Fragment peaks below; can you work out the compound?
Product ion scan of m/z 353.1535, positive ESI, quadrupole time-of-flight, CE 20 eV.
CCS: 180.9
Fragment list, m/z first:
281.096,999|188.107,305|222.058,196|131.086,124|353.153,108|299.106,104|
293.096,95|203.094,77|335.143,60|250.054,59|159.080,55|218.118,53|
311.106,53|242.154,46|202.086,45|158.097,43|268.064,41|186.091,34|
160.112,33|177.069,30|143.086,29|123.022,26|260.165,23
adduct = [M+H]+
formula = C17H24N2O4S
smiles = C1CC1CN(C)S(=O)(=O)N1CC(C(=O)O)C(c2cccc(C)c2)C1
